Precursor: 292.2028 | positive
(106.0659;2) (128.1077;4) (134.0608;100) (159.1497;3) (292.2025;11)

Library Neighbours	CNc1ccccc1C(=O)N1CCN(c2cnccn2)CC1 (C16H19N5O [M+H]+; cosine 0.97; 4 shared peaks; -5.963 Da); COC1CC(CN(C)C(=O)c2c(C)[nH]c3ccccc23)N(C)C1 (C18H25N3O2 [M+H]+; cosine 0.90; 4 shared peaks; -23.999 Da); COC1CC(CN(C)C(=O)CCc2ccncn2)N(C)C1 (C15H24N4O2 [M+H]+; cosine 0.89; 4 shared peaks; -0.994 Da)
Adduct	[M+H]+
Formula	C16H25N3O2
Precursor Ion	C16H26N3O2+
Fragments	134.0608 C8H8NO+, 128.1077 C7H14NO+
Groups	amide, methoxy, tertiary amine, pyridine, pyrrolidine
Smiles	COC1CC(CN(C)C(=O)CCc2ccccn2)N(C)C1
Name	N-{[(2S,4S)-4-methoxy-1-methylpyrrolidin-2-yl]methyl}-N-methyl-3-(pyridin-2-yl)propanamide
Instrument	Bruker timsTOF Pro 2
Collision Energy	20 eV
Ccs	165.2
